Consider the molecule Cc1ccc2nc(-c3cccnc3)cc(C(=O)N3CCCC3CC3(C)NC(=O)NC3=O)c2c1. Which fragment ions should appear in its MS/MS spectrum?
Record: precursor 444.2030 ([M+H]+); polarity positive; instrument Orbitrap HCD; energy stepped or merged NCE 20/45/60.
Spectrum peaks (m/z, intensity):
218.0839;4 = C15H10N2+,219.0919;100 = C15H11N2+,220.0995;3 = C15H12N2+,234.1154;5 = C16H14N2+,247.0869;43 = C16H11N2O+,444.2024;17 = C25H26N5O3+
